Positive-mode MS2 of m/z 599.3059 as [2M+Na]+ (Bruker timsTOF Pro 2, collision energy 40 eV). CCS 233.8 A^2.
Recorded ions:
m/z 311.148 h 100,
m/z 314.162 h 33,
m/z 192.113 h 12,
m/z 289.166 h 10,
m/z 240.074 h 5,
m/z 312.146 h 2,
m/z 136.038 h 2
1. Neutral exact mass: 288.1586
2. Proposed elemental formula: C15H20N4O2
3. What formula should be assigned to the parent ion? C30H40N8NaO4+
4. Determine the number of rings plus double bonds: 8
5. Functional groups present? lactam; urea; pyridine
6. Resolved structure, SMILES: C=CC(C)NC(=O)NC1CCCN(c2cccnc2)C1=O
